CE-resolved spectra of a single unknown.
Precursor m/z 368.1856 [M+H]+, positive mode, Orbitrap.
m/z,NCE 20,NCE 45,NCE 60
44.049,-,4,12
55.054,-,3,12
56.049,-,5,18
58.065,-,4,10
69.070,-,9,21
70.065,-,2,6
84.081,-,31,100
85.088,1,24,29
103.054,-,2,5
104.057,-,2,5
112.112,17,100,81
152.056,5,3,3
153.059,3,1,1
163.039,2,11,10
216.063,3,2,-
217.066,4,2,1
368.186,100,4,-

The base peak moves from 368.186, C22H26NO4+, at the lowest energy to 84.081, C5H10N+, at the highest.
What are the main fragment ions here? 163.039 C9H7O3+, 112.112 C7H14N+, 85.088 C5H11N+, 84.081 C5H10N+, 69.070 C5H9+, 56.049 C3H6N+, 55.054 C4H7+, 44.049 C2H6N+. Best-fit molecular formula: C22H25NO4. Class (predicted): Benzophenones. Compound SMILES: COC(=O)c1ccccc1C(=O)c1ccc(OCCN2CCCCC2)cc1. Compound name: Pitofenone.
